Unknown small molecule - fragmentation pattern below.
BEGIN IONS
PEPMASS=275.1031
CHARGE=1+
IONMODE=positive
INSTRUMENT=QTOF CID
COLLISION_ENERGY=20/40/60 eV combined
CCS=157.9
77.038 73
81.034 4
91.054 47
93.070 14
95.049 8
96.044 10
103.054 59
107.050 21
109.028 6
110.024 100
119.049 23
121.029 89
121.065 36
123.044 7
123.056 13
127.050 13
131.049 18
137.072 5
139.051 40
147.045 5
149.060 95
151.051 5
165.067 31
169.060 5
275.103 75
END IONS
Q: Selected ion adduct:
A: [M+H]+
Q: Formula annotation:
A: C14H14N2O4
Q: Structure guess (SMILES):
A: Cc1cc(C(=O)NCC2COc3ccccc3O2)no1
Q: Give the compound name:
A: N-[(2,3-dihydro-1,4-benzodioxin-2-yl)methyl]-5-methyl-1,2-oxazole-3-carboxamide
